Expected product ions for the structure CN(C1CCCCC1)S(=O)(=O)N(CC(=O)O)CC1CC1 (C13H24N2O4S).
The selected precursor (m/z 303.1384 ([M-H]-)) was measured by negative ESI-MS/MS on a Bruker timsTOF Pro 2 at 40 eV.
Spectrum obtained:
(63.9634,0.982) O2S-|(64.9709,1.000) HO2S-|(133.0197,0.173) C4H7NO2S-|(134.0282,0.021) C4H8NO2S-|(163.0546,0.049) C5H11N2O2S-|(176.0755,0.517) C7H14NO2S-|(245.1347,0.341) C11H21N2O2S-
